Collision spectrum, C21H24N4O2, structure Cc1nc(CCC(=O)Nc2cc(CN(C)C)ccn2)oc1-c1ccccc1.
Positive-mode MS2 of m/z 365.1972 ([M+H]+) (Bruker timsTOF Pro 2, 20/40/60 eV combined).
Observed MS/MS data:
103.0548 100
214.0868 88
365.1977 59
172.0761 47
152.1187 13
117.0704 7
95.0609 6
144.0812 4
Collision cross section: 195.2
